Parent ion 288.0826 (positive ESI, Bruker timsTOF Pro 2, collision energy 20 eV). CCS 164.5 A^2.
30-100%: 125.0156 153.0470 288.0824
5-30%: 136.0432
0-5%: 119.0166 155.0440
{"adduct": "[M+H]+", "candidate_formulas": "C13H18ClNO2S (+2.3 ppm), C9H16F2NO5P (+6.6 ppm), C8H18FN3O3S2 (-7.1 ppm), C6H12F3N7OS (-8.0 ppm), C10H22ClNO2S2 (-9.5 ppm); 42 CHNOPSFCl formulas within 10 ppm", "formula": "C13H18ClNO2S", "fragments": "153.0470 C9H10Cl+; 136.0432 C4H10NO2S+; 125.0156 C7H6Cl+", "diagnostic_ions": "125.0156 = chlorobenzyl", "smiles": "CC(Cc1ccc(Cl)cc1)NC1CCS(=O)(=O)C1", "name": "3-{[1-(4-chlorophenyl)propan-2-yl]amino}-1lambda6-thiolane-1,1-dione"}
